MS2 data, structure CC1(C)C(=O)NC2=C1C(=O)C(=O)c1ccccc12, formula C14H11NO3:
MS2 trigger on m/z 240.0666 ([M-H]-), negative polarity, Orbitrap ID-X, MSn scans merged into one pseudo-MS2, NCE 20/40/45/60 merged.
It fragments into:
- Moderate (5-30%): 184.0763 [C12H10NO-]; 168.0453 [C11H6NO-]; 126.0348 [C9H4N-]; 41.0031 [C2HO-]
- Intense (above 30% of base peak): 240.0657 [C14H10NO3-]; 225.0425 [C13H7NO3-]; 224.0347 [C13H6NO3-]; 196.0398 [C12H6NO2-]
